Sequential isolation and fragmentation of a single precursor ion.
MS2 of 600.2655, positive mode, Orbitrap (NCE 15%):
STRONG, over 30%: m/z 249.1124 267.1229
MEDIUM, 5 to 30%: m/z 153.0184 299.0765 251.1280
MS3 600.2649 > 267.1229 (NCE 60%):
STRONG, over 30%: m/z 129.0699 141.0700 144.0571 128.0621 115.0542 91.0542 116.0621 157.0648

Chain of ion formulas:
C28H42NO13+ -(C14H23NO8)-> C14H19O5+
Question: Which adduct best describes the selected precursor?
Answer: [M+NH4]+
Question: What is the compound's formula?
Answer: C28H38O13
Question: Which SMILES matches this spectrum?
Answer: COc1cc(C2c3c(cc(OC)c(O)c3OC)CC(CO)C2COC2OC(CO)C(O)C(O)C2O)cc(OC)c1O
Question: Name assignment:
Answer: (-)-Lyoniresinol 9'-O-glucoside
Question: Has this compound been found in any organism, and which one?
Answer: Acanthus ilicifolius, Cordiera sessilis and others
